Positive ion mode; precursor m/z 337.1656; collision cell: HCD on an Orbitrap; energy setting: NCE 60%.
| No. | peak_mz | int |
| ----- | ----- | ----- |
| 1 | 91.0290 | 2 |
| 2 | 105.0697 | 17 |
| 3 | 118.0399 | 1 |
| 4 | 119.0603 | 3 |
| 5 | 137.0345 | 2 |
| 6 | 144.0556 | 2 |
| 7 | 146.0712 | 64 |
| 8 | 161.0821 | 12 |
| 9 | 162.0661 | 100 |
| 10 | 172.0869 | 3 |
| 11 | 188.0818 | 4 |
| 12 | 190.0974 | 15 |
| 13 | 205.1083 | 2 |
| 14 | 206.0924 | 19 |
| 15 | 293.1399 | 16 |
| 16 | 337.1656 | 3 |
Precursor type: [M+H]+. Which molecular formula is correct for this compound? C19H20N4O2. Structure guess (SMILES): Cc1ccc(Cc2nc(-c3ccnc(N4CCOCC4)c3)no2)cc1. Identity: 4-(4-{5-[(4-METHYLPHENYL)METHYL]-1,2,4-OXADIAZOL-3-YL}PYRIDIN-2-YL)MORPHOLINE.
